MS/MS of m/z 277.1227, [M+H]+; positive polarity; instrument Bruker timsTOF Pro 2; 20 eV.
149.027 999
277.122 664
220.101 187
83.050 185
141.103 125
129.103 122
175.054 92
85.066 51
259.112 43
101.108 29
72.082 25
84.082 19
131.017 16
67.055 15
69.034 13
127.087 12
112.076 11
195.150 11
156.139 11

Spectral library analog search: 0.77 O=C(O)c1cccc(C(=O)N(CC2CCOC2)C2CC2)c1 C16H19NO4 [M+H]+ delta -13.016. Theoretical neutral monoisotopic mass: 276.1144. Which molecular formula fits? C11H20N2O4S. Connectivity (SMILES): CC1(C)CNC(=O)C1NS(=O)(=O)CC1CCOC1.
